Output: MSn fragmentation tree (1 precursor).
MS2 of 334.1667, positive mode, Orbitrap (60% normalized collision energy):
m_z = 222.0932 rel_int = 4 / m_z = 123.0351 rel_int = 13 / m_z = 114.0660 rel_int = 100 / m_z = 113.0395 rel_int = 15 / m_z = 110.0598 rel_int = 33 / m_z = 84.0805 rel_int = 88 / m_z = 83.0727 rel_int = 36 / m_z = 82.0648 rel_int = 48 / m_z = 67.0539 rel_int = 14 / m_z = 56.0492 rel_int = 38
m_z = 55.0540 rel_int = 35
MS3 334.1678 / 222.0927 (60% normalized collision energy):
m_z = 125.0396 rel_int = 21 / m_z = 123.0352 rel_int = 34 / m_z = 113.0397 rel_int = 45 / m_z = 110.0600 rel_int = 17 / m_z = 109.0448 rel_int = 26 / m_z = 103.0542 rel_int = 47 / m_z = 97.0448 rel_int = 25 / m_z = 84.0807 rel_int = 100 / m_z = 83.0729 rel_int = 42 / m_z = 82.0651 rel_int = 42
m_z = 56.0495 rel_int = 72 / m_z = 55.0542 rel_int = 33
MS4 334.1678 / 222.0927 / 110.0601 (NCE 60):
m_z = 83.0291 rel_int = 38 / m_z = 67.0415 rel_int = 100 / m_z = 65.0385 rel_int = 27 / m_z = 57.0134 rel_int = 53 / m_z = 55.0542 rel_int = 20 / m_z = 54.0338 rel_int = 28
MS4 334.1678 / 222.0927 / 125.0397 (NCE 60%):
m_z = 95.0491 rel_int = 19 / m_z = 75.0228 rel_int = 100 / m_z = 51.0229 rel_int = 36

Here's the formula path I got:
C16H21FN5O2+, minus C4H8N4 gives C12H13FNO2+, minus C6H5FO gives C6H8NO+
C16H21FN5O2+, minus C4H8N4 gives C12H13FNO2+, minus C5H7NO gives C7H6FO+
{"adduct": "[M+H]+", "formula": "C16H20FN5O2", "smiles": "C1(COc2ccc(F)cc2)CCCN1C(=O)NCc1ncn(C)n1"}
